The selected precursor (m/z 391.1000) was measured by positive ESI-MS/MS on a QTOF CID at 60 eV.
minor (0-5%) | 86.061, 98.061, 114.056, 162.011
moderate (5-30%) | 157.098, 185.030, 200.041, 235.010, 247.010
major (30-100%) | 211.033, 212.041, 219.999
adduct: [M+H]+
formula: C18H19ClN4O2S
smiles: CNC(=O)C1CN(Cc2c(-c3ccc(Cl)cc3)nc3sccn23)CCO1
